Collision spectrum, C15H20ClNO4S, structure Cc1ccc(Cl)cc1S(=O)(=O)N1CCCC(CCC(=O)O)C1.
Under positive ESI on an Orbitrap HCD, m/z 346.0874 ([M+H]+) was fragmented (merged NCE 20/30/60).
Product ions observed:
125.0149|100 = C7H6Cl+; 284.0508|49 = C13H15ClNO2S+; 328.0767|42 = C15H19ClNO3S+; 188.9770|17 = C7H6ClO2S+; 143.0254|15; 153.0210|11; 89.0382|9 = C7H5+; 141.0098|9; 85.0881|5 = C5H11N+; 67.0540|3 = C5H7+; 123.0800|3 = C8H11O+; 56.0492|3 = C3H6N+; 96.0803|3 = C6H10N+; 84.0803|3 = C5H10N+; 98.9993|3; 111.1039|3 = C7H13N+; 346.0872|2 = C15H21ClNO4S+; 122.0958|2 = C8H12N+; 82.0649|2 = C5H8N+; 138.0907|2 = C8H12NO+
